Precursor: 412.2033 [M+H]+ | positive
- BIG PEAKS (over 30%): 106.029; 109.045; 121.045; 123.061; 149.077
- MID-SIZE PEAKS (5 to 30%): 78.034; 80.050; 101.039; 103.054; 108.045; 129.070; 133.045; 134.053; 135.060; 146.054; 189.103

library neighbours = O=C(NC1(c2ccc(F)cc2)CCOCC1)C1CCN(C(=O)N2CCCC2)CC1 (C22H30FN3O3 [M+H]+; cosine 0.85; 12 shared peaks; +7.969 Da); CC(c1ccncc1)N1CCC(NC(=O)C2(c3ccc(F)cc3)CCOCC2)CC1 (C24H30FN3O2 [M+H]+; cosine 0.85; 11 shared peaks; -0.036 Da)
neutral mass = 411.1958
formula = C23H26FN3O3
fragments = 149.077 C10H10F+; 135.060 C9H8F+; 123.061 C8H8F+; 121.045 C8H6F+; 109.045 C7H6F+; 108.045 C6H6NO+; 106.029 C6H4NO+; 78.034 C5H4N+
rdbe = 12
smiles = c1cc(F)ccc1C1(NC(=O)C2CCN(C(=O)c3cccnc3)CC2)CCOCC1
instrument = Bruker timsTOF Pro 2
collision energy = 60 eV
ccs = 191.8
